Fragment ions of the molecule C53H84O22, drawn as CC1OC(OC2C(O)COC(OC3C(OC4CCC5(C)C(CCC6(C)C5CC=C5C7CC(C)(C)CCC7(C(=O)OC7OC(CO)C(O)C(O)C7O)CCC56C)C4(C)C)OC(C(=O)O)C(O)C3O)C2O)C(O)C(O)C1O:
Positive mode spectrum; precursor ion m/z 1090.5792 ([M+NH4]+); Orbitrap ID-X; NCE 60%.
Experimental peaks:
Peak m/z;I(rel)
95.0852;1.00
81.0696;0.71
107.0852;0.70
119.0852;0.63
121.1010;0.59
189.1637;0.54
201.1636;0.51
109.1008;0.48
135.1167;0.45
133.1011;0.42
105.0696;0.41
93.0695;0.38
91.0540;0.37
215.1806;0.35
203.1797;0.31
149.1315;0.31
